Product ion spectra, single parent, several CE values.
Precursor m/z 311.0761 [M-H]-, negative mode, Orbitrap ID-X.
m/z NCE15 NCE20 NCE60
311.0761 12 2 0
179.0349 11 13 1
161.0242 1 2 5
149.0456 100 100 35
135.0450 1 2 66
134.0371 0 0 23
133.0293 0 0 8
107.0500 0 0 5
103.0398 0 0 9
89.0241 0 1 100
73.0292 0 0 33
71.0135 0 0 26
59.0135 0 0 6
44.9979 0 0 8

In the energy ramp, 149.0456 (C5H9O5-) starts as the base peak and 89.0241 (C3H5O3-) ends as it.
What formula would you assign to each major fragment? 179.0349 C9H7O4-; 149.0456 C5H9O5-; 135.0450 C8H7O2-; 134.0371 C8H6O2-; 89.0241 C3H5O3-; 73.0292 C3H5O2-; 71.0135 C3H3O2-. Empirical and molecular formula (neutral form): C14H16O8. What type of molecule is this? Phenylpropanoids and polyketides > Cinnamic acids and derivatives > Hydroxycinnamic acids and derivatives. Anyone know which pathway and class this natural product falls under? Shikimates and Phenylpropanoids / Phenylpropanoids (C6-C3) / Cinnamic acids and derivatives. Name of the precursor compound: (2S,3S)-2-[(E)-3-(3,4-dihydroxyphenyl)prop-2-enoyl]oxy-3,4-dihydroxy-2-methylbutanoic acid. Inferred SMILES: CC(OC(=O)C=Cc1ccc(O)c(O)c1)(C(=O)O)C(O)CO. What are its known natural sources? Bidens pilosa.
